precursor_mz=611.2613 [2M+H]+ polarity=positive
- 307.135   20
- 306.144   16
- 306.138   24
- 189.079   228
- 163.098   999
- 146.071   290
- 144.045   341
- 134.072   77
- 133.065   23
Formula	C17H15N5O
Precursor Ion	C34H31N10O2+
Fragments	163.098 C8H11N4+, 146.071 C8H8N3+, 144.045 C9H6NO+, 134.072 C7H8N3+
Smiles	O=C(NCCc1nnc2ccccn12)c1cc2ccccc2[nH]1
Instrument	Bruker timsTOF Pro 2
Collision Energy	60 eV
Ccs	222.7
